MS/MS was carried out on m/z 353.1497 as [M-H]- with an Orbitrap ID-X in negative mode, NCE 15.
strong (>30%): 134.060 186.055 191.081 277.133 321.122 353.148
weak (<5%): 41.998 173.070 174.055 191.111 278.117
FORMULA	C20H22N2O4
SMILES	COC(=O)C(Cc1ccccc1)NC(=O)CNC(=O)c1ccc(C)cc1
